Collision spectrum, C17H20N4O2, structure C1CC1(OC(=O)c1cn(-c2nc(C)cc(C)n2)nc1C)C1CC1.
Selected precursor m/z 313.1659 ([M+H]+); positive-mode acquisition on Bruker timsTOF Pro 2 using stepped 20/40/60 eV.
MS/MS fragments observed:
m/z,Height %,Ion
107.061,14,C6H7N2+
146.084,9,C9H10N2+
148.087,3,
161.106,2,C10H13N2+
172.088,4,C10H10N3+
189.115,13,C10H13N4+
215.094,8,C11H11N4O+
233.105,100,C11H13N4O2+
313.167,71,C17H21N4O2+
